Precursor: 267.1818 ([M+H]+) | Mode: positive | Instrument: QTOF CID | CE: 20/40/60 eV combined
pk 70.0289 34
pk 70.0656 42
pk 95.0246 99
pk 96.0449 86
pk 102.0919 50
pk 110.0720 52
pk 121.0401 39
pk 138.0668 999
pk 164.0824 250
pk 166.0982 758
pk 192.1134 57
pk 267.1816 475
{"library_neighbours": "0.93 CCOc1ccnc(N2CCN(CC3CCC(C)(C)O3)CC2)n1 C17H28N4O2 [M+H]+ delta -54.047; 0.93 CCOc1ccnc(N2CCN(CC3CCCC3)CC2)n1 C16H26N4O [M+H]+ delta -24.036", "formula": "C13H22N4O2", "groups": "methoxy; tertiary amine; piperazine; pyrimidine", "smiles": "CCOc1ccnc(N2CCN(CCOC)CC2)n1", "name": "4-ethoxy-2-[4-(2-methoxyethyl)piperazin-1-yl]pyrimidine"}
